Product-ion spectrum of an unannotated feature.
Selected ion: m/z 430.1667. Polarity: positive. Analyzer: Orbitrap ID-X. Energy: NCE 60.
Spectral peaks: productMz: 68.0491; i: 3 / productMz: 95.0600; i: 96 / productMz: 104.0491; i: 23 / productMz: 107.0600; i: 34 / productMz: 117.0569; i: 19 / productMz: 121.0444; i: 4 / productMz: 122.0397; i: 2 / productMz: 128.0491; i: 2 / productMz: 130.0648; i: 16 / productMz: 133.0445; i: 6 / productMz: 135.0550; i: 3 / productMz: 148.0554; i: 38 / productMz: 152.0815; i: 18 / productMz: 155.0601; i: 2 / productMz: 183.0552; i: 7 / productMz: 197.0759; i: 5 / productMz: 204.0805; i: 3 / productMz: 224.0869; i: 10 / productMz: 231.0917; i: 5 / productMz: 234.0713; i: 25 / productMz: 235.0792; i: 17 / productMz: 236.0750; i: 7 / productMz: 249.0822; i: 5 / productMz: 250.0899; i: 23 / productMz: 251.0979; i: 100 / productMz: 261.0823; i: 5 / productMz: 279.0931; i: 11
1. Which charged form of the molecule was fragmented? [M+H]+
2. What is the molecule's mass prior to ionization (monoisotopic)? 429.1601
3. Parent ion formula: C24H21FN5O2+
4. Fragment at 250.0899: C16H11FN2+
5. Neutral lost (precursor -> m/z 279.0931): C7H9N3O
6. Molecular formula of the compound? C24H20FN5O2
7. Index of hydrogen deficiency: 17
8. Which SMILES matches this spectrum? O=C(Cc1cn(-c2ccccc2)nc1-c1ccc(F)cc1)NCC(=O)Nc1cccnc1
9. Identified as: 2-[3-(4-fluorophenyl)-1-phenyl-1H-pyrazol-4-yl]-N-{[(pyridin-3-yl)carbamoyl]methyl}acetamide
